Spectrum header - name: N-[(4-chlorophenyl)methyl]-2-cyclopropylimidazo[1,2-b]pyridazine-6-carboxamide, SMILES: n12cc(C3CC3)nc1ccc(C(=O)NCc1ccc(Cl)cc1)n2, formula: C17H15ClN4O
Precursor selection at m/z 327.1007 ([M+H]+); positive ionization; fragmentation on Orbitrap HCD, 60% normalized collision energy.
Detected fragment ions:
67.0413 29
82.0648 67
89.0383 20
125.0150 999
132.0554 112
160.0869 93
